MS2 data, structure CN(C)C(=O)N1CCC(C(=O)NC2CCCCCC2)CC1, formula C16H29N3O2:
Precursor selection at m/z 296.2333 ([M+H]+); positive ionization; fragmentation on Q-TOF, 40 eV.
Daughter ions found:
>30%: m/z 112.076
5-30%: m/z 72.045; 84.081; 94.066; 97.102; 110.061; 155.082; 208.170
<5%: m/z 138.056
